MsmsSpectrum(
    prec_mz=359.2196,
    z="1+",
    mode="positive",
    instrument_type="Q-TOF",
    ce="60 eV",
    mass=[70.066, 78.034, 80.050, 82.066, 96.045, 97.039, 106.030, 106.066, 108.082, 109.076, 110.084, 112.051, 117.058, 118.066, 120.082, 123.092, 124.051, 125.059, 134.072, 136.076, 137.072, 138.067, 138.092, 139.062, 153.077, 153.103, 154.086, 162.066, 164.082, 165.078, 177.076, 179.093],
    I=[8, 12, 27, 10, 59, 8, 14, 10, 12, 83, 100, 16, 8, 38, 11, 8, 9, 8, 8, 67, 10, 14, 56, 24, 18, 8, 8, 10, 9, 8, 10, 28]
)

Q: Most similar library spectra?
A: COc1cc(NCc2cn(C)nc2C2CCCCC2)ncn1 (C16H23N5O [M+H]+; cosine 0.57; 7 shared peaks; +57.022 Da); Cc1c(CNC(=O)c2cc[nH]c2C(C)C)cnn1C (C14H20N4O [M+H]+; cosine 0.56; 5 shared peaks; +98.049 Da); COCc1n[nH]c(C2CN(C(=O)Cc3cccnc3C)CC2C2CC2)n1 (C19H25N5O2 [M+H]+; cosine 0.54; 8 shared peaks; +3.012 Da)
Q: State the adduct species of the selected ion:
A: [M+H]+
Q: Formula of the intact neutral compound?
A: C18H26N6O2
Q: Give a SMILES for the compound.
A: CN(Cc1cc(=O)[nH]c(N)n1)C1CCN(C(=O)CCCn2cccc2)C1
